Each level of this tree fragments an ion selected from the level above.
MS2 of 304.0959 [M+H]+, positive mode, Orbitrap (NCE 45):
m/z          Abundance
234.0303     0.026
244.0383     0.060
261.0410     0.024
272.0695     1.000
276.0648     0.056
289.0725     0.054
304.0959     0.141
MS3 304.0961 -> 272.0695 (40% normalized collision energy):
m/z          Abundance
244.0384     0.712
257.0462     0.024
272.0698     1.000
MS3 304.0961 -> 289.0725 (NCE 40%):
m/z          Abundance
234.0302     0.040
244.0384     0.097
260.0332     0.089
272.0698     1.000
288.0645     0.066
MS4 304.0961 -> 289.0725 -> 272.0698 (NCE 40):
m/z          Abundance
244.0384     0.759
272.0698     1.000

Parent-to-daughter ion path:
C14H15ClN5O+ -(CH4O)-> C13H11ClN5+
C14H15ClN5O+ -(CH3)-> C13H12ClN5O+ -(HO)-> C13H11ClN5+
Q: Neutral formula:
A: C14H14ClN5O
Q: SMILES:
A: CCn1cnc2c(Nc3cc(Cl)ccc3OC)ncnc21
